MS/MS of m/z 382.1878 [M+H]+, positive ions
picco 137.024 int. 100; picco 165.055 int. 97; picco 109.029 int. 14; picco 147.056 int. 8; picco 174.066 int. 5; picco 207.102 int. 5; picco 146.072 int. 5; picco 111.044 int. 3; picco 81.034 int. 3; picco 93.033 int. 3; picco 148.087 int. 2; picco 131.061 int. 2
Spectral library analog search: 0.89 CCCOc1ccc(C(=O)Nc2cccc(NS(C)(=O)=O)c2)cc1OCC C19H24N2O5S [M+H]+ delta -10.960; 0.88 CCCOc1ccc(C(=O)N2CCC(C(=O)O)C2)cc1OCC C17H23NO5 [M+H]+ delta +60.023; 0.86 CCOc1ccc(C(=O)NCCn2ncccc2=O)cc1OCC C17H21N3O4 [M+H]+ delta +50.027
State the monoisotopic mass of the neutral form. 381.1801
Provide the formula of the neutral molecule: C20H23N5O3
Q: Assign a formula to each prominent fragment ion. 207.102 C12H15O3+, 165.055 C9H9O3+
Give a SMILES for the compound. CCCOc1ccc(C(=O)Nc2cc(-n3cnnn3)ccc2C)cc1OCC
Which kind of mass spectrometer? Bruker timsTOF Pro 2
Which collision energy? 40 eV
Collision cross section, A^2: 211.6
